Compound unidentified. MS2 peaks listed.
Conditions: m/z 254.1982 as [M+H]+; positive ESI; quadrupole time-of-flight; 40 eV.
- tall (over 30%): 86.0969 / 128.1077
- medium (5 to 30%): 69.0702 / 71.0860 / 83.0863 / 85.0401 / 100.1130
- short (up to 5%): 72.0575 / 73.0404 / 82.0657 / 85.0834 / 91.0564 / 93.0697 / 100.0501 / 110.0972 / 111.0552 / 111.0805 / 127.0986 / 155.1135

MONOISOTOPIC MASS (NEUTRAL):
253.1903
Formula, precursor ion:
C12H24N5O+
Dominant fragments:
128.1077 C7H14NO+, 100.1130 C6H14N+, 86.0969 C5H12N+, 71.0860 C5H11+, 69.0702 C5H9+
Annotate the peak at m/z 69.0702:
C5H9+
Determine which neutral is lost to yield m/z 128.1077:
C5H10N4
What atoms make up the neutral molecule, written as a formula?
C12H23N5O
Unsaturation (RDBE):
4
Present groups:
amide
Best-matching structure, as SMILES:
CC(C)C(C)NC(=O)Cn1nnnc1C(C)(C)C
